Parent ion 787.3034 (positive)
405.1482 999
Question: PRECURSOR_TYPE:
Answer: [2M+Na]+
Question: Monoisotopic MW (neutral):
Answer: 382.1576
Question: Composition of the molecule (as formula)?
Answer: C19H22N6OS
Question: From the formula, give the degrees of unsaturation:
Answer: 12
Question: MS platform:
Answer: Bruker timsTOF Pro 2
Question: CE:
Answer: 40 eV
Question: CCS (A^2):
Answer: 284.5
